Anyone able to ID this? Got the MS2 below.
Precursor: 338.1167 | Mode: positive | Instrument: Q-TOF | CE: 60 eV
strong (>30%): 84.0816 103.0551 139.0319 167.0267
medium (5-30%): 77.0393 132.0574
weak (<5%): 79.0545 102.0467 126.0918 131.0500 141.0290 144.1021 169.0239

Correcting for [M+H]+, the parent compound comes out at 338.1167 - 1.0073 = 337.1094 Da.
Against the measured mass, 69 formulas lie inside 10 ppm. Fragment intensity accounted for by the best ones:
C15H19N3O4S -0.6 ppm, 100%
C9H20N7O3PS +2.5 ppm, 100%
C17H20ClNO4 +4.0 ppm, 99%
C10H14F3N7O3 -4.7 ppm, 100%
The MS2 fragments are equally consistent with C17H20ClNO4 and with C15H19N3O4S; C17H20ClNO4 is the formula (+4.0 ppm, RDBE 8).
So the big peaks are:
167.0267 C9H8ClO+, loss of C8H13NO3
139.0319 C8H8Cl+, loss of C9H13NO4
131.0500 C9H7O+, loss of C8H14ClNO3
103.0551 C8H7+, loss of C9H14ClNO4
84.0816 C5H10N+, loss of C12H11ClO4; tetrahydropyridinium (piperidine type)
77.0393 C6H5+, loss of C11H16ClNO4; phenyl
Which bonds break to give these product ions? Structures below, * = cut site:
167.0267 *Cc1cc(Cl)cc2c1OCC2
131.0500 *Cc1cc(*)cc2c1OCC2
84.0816 *C1CCCCN1*
Structure: O=C(O)CC1CCCCN1C(=O)Cc1cc(Cl)cc2c1OCC2 (C17H20ClNO4).
